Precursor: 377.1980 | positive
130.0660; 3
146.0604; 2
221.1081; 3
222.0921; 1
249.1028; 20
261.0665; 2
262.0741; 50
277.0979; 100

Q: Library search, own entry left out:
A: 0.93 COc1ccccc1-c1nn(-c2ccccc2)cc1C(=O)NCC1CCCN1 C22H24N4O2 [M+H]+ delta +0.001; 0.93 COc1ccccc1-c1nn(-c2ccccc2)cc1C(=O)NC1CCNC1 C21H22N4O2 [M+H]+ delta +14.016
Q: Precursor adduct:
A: [M+H]+
Q: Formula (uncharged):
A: C22H24N4O2
Q: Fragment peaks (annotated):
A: 277.0979 C17H13N2O2+, 262.0741 C16H10N2O2+, 249.1028 C16H13N2O+
Q: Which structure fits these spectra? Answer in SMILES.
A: c1cccc(-n2cc(C(=O)N(C)C3CCNC3)c(-c3ccccc3OC)n2)c1
Q: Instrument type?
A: Bruker timsTOF Pro 2
Q: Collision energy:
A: 40 eV
Q: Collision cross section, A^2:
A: 194.0
